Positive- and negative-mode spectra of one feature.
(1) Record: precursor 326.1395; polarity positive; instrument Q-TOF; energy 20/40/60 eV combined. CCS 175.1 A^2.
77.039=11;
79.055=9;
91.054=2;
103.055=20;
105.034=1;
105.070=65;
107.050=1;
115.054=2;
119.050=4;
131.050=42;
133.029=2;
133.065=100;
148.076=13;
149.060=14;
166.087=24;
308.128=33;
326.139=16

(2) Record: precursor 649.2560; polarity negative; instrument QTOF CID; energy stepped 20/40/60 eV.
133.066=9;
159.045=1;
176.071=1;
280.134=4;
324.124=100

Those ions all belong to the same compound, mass 325.1322 from 326.1395 as [M+H]+; 325.1316 from 649.2560 as [2M-H]-.
Formula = C19H19NO4
Fragments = from the [M+H]+ precursor, 308.128 C19H18NO3+, 166.087 C9H12NO2+, 133.065 C9H9O+, 131.050 C9H7O+, 105.070 C8H9+
Smiles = O=C(O)c1ccc(CCNC(=O)C2CCOc3ccccc32)cc1
